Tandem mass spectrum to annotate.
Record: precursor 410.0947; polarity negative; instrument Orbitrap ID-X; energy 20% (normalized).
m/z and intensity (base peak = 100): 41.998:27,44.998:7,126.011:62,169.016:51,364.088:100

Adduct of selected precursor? [M+HCOO]-
Exact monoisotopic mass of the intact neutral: 365.0965
Which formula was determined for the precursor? C18H21ClN3O4S-
Major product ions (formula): 364.088 C17H19ClN3O2S-; 41.998 CNO-
How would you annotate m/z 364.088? C17H19ClN3O2S-
Which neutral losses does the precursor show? CH2O2 (formic acid from the adduct) to 364.088
What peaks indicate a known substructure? 41.998 = cyanate
Provide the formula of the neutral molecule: C17H20ClN3O2S
Sum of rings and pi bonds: 9
Which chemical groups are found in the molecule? tertiary amine, urea, benzene ring, morpholine, thiophene, aryl chloride
Connectivity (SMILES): O=C(NCC(c1cccs1)N1CCOCC1)Nc1cccc(Cl)c1
